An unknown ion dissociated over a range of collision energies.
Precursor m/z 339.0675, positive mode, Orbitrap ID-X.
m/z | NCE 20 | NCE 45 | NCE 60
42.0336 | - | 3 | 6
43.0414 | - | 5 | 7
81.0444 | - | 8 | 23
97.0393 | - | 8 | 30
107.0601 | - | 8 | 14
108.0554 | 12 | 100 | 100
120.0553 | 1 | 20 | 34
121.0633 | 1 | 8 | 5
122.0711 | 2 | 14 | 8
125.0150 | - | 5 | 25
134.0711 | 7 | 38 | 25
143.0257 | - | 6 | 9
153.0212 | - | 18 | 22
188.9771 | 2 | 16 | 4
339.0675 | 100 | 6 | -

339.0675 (C14H16ClN4O2S+) dominates at low energy and 108.0554 (C5H6N3+) at high energy.
Q: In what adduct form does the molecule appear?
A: [M+H]+
Q: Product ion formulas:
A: 188.9771 C7H6ClO2S+, 134.0711 C7H8N3+, 125.0150 C7H6Cl+, 122.0711 C6H8N3+, 120.0553 C6H6N3+, 108.0554 C5H6N3+, 107.0601 C6H7N2+, 81.0444 C4H5N2+
Q: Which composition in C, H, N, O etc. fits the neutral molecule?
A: C14H15ClN4O2S
Q: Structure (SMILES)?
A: Cc1ccc(S(=O)(=O)NC2CN(c3cnccn3)C2)cc1Cl
